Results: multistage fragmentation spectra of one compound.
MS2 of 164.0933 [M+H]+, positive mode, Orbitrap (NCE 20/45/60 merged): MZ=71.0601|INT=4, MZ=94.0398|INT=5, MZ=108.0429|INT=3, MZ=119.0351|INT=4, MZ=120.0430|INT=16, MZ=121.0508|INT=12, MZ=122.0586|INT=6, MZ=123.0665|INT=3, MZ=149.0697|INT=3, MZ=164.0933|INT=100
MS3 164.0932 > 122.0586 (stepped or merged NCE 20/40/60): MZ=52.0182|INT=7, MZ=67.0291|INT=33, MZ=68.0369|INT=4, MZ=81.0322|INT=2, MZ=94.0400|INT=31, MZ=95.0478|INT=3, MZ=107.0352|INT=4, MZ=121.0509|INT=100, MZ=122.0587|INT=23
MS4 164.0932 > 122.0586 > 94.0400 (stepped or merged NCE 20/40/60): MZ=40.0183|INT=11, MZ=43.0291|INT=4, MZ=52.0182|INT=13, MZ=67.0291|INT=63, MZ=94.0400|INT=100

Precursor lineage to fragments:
C7H10N5+ -(C2H4N)-> C5H6N4+ -(CH2N)-> C4H4N3+
Q: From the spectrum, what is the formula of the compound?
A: C7H9N5
Q: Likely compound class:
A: Imidazopyrimidines / Purines and purine derivatives
Q: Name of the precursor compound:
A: 6-dimethylaminopurine
Q: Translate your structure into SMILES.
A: CN(C)c1ncnc2nc[nH]c12
